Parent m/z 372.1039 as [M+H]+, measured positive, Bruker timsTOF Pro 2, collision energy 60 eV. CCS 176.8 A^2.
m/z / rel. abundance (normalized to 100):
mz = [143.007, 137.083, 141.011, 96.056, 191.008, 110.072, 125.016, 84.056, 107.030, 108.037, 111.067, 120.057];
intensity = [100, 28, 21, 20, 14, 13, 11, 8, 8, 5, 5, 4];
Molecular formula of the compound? C15H16ClF2N5O2
Assigned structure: Cc1nnc2n1CC(C(=O)NCc1c(Cl)cccc1OC(F)F)NC2
